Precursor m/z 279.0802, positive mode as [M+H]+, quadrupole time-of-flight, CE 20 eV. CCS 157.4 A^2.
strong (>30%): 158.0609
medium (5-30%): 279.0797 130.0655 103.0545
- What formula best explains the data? C13H14N2O3S
- Putative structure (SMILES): O=S1(=O)CCCN1Cc1coc(-c2ccccc2)n1
